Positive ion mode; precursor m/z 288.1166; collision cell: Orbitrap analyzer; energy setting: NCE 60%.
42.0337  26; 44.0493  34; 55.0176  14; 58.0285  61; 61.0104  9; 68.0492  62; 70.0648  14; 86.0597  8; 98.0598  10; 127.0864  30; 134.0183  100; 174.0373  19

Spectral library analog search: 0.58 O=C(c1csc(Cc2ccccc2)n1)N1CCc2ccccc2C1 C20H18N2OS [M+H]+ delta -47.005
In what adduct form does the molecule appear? [M+H]+
Formulas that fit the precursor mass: C15H17N3OS (+0.3 ppm), C14H19ClFNO2 (+1.7 ppm), C11H20ClF2NO3 (-2.3 ppm), C12H18FN3O2S (-3.7 ppm); 13 CHNOPSFCl formulas within 5 ppm
Formula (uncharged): C15H17N3OS
Which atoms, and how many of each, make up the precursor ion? C15H18N3OS+
Write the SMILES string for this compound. CNC(=O)C1CN(Cc2nc(-c3ccccc3)cs2)C1
